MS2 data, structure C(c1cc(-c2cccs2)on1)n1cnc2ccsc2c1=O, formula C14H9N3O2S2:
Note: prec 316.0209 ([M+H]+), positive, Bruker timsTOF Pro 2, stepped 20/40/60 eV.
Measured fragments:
msms <- data.frame(mz = c(109.012, 110.010, 110.991, 135.003, 135.986, 136.023, 153.013, 164.017, 165.014, 166.020, 316.023),
  rel = c(240, 41, 172, 81, 31, 152, 35, 45, 46, 28, 999))
